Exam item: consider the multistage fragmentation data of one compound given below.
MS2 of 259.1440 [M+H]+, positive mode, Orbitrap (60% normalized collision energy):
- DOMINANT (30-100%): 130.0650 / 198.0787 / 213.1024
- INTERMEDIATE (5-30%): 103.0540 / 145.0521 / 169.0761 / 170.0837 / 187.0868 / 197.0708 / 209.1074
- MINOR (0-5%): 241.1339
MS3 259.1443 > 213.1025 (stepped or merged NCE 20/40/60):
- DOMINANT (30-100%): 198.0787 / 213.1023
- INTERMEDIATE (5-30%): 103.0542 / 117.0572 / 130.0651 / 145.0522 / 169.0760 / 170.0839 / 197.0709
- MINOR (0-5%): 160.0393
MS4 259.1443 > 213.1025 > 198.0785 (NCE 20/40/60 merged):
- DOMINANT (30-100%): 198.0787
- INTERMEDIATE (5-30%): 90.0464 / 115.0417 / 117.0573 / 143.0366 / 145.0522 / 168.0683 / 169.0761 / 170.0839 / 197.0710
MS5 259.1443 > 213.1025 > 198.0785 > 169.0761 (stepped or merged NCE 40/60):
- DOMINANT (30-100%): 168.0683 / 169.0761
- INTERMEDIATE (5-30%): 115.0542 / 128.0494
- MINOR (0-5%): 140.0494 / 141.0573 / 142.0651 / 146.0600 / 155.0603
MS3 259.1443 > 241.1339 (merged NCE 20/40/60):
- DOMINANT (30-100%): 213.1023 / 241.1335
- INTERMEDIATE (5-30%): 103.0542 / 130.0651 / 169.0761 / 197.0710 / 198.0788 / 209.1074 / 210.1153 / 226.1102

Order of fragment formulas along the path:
C15H19N2O2+ -(C2H6O)-> C13H13N2O+ -(CH3)-> C12H10N2O+ -(CHO)-> C11H9N2+
C15H19N2O2+ -(H2O)-> C15H17N2O+
Question: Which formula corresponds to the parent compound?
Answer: C15H18N2O2
Question: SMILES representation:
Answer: C1(O)CCCN(c2nccc3c(OC)cccc23)C1
